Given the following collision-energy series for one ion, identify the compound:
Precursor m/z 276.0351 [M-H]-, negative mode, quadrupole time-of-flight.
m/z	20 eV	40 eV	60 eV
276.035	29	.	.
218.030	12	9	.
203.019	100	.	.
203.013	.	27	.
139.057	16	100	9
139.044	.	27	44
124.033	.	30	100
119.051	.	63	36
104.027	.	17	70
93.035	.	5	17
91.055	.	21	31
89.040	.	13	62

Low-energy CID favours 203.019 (C8H8FO3S-), whereas high-energy CID favours 124.033 (C7H5FO-).
Determine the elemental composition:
C10H12FNO5S
Putative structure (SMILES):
COc1ccc(S(=O)(=O)NCC(=O)O)c(C)c1F
Putative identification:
2-(3-fluoro-4-methoxy-2-methylbenzenesulfonamido)acetic acid
